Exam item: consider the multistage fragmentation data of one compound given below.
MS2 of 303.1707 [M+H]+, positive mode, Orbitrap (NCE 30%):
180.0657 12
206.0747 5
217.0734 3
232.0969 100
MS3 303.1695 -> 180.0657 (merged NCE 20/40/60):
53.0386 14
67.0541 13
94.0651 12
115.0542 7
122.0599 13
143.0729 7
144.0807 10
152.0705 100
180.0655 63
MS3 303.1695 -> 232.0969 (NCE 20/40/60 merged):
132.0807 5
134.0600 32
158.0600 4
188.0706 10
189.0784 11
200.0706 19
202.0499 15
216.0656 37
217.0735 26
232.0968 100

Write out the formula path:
C17H23N2O3+ -(C4H9N)-> C13H14NO3+
- Neutral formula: C17H22N2O3
- Write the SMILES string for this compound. COc1ccc(OC)c2c(=O)c(CN3CCCC3)c(C)[nH]c12
